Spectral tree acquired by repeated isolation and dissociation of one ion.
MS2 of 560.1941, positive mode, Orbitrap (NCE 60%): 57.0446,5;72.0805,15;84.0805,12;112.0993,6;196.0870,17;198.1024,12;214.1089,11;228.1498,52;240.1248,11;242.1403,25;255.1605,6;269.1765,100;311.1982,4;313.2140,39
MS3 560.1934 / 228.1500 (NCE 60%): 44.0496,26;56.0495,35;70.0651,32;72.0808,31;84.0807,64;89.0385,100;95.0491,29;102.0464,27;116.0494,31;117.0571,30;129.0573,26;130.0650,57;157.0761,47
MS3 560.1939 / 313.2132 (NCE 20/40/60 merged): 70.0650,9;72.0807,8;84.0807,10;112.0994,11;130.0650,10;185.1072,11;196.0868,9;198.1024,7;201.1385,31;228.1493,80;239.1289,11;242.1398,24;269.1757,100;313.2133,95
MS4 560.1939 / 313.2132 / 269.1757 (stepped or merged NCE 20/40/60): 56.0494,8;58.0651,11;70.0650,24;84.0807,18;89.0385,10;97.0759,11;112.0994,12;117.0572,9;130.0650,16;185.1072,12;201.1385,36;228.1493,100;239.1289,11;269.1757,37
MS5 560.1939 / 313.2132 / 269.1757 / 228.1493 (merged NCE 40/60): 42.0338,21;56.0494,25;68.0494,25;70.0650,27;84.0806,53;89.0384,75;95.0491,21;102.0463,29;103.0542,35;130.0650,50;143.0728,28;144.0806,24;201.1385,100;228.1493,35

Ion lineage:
C26H32Cl2N7O3+, minus C9H7Cl2NO3 gives C17H25N6+, minus CH4N2 gives C16H21N4+, minus C2H3N gives C14H18N3+
ADDUCT	[M+H]+
FORMULA	C26H31Cl2N7O3
NAME	Infigratinib
SMILES	CCN1CCN(c2ccc(Nc3cc(N(C)C(=O)Nc4c(Cl)c(OC)cc(OC)c4Cl)ncn3)cc2)CC1
